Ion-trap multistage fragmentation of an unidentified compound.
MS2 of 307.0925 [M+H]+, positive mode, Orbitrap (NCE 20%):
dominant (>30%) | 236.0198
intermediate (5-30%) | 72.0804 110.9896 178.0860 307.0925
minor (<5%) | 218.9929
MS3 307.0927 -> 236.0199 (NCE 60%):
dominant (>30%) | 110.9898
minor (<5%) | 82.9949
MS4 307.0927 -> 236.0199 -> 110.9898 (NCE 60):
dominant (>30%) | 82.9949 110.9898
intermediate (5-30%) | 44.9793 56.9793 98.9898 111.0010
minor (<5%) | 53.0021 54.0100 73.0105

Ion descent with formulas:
C15H19N2OS2+ -(C4H9N)-> C11H10NOS2+ -(C6H7NS)-> C5H3OS+
formula: C15H18N2OS2
smiles: O=C(NCC(c1ccsc1)N1CCCC1)c1cccs1
